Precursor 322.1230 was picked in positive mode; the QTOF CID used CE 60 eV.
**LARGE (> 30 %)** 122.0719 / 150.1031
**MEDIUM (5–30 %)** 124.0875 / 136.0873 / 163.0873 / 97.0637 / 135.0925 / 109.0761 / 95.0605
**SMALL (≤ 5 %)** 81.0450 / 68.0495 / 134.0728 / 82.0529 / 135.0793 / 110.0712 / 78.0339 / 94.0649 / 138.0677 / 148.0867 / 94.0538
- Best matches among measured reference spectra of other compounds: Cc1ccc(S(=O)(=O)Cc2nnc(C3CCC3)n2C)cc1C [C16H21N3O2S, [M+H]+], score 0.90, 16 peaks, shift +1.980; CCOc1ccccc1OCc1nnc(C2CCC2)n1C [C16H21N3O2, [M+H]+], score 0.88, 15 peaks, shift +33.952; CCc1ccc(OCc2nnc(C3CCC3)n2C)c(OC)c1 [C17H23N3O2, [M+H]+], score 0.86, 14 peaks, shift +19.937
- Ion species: [M+H]+
- Candidate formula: C15H19N3O3S
- formula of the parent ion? C15H20N3O3S+
- Elucidated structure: COc1cccc(S(=O)(=O)Cc2nnc(C3CCC3)n2C)c1
